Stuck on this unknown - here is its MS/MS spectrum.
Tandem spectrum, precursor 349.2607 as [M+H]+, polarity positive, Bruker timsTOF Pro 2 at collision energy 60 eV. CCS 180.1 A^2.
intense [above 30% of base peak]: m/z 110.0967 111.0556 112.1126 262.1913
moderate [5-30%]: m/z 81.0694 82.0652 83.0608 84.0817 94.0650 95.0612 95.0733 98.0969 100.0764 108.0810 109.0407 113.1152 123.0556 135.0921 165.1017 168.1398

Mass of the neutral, [M+H]+ basis: 349.2607 - 1.0073 = 348.2534 Da
Tolerance 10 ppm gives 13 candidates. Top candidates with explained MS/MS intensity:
C19H32N4O2 +2.6 ppm, 86%
C12H29FN10O +7.0 ppm, 83%
C24H32N2 -9.0 ppm, 63%
C17H31F3N4 +9.6 ppm, 66%
Top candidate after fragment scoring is C19H32N4O2 at +2.6 ppm with RDBE 6.
Candidate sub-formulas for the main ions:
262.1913 C15H24N3O+, loss of morpholine (C4H9NO)
112.1126 C7H14N+, loss of C12H19N3O2
111.0556 C5H7N2O+, loss of C14H26N2O
110.0967 C7H12N+, loss of C12H21N3O2
109.0407 C5H5N2O+, loss of C14H28N2O
100.0764 C5H10NO+, loss of C14H23N3O; methylene-morpholinium
83.0608 C4H7N2+, loss of C15H26N2O2
Substructures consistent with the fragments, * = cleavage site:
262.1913 *CC1CCN(CC2CCOC2c2ccnn2C)CC1
112.1126 *CC1CCN(C*)CC1
111.0556 *OC(*)c1ccnn1C
110.0967 *CC1CCN(C*)CC1
Thus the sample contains 4-[(1-{[(2R,3S)-2-(1-methyl-1H-pyrazol-5-yl)oxolan-3-yl]methyl}piperidin-4-yl)methyl]morpholine (C19H32N4O2), drawn as Cn1nccc1C1OCCC1CN1CCC(CN2CCOCC2)CC1.
